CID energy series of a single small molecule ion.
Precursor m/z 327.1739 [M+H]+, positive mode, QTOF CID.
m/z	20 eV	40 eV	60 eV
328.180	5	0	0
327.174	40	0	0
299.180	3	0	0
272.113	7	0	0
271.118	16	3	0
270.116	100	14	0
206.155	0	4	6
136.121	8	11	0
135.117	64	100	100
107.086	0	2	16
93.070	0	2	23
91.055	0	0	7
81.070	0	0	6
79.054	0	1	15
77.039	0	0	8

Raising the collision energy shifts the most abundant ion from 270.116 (C13H20NO3S+) to 135.117 (C10H15+).
Which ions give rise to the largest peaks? 270.116 C13H20NO3S+; 135.117 C10H15+; 107.086 C8H11+; 93.070 C7H9+; 79.054 C6H7+. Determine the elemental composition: C16H26N2O3S. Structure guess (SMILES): O=C(NCCS(=O)(=O)NC1CC1)C12CC3CC(CC(C3)C1)C2. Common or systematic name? N-[2-(cyclopropylsulfamoyl)ethyl]adamantane-1-carboxamide.
